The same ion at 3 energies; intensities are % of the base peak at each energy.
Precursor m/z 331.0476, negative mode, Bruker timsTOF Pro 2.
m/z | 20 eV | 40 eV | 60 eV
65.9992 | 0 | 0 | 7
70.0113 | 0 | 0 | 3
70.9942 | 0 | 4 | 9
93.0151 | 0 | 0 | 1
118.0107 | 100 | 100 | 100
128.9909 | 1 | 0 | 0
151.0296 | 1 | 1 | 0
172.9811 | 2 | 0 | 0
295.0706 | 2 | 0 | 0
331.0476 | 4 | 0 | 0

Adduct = [M-H]-
Formula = C14H12ClF3N2O2
Smiles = CC(C)(NC(=O)c1ccc(F)cc1Cl)c1cc(C(F)F)on1
